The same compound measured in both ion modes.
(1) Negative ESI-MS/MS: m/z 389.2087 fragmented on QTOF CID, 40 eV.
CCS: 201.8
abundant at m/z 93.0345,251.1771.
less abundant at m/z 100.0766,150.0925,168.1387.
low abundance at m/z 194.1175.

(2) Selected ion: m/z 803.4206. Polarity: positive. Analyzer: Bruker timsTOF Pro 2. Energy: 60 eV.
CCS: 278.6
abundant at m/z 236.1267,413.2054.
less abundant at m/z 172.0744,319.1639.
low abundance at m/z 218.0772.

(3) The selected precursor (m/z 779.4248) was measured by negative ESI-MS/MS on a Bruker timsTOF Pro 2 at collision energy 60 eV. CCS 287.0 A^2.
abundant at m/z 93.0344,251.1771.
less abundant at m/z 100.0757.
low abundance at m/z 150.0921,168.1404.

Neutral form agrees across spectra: 390.2160 from 389.2087 as [M-H]-, 390.2157 from 803.4206 as [2M+Na]+, 390.2160 from 779.4248 as [2M-H]-.
Q: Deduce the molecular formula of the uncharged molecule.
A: C21H30N2O5
Q: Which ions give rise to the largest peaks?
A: from the [2M-H]- precursor, 251.1771 C14H23N2O2-, 168.1404 C10H18NO-, 100.0757 C5H10NO-, 93.0344 C6H5O-
Q: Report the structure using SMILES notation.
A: CC(C)(C)C(=O)N1CCC(C(=O)NC(C)(COc2ccccc2)C(=O)O)CC1
Q: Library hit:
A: 2-{[1-(2,2-dimethylpropanoyl)piperidin-4-yl]formamido}-2-methyl-3-phenoxypropanoic acid
